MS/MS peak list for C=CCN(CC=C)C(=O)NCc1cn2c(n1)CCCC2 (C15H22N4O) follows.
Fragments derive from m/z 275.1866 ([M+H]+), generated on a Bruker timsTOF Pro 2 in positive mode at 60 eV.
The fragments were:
big peaks (> 30 %) at m/z 135.0923 [C8H11N2+].
mid-size peaks (5–30 %) at m/z 80.0496 [C5H6N+] / 93.0571 [C6H7N+] / 94.0527 [C5H6N2+] / 107.0606 [C6H7N2+] / 108.0814 [C7H10N+] / 118.0652 [C8H8N+] / 120.0685 [C7H8N2+].
CCS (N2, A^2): 167.0
